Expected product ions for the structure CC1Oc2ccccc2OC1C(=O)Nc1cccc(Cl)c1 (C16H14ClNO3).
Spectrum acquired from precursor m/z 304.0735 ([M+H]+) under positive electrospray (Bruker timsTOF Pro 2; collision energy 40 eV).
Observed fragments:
154.006 <16> [C7H5ClNO+]  149.060 <100> [C9H9O2+]  130.066 <12> [C9H8N+]  126.011 <34> [C6H5ClN+]  123.044 <13> [C7H7O2+]  121.065 <17> [C8H9O+]  121.029 <36> [C7H5O2+]  111.000 <17> [C6H4Cl+]  109.029 <67> [C6H5O2+]  107.049 <16> [C7H7O+]  81.034 <15> [C5H5O+]
